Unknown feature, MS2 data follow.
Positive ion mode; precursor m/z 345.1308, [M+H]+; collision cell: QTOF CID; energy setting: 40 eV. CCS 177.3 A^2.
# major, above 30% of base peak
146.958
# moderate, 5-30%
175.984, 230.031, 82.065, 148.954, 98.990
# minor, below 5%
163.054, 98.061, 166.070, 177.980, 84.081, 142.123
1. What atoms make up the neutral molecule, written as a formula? C15H24N2O3S2
2. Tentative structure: CCC(CC)NC(=O)C1CCN(S(=O)(=O)c2cccs2)CC1
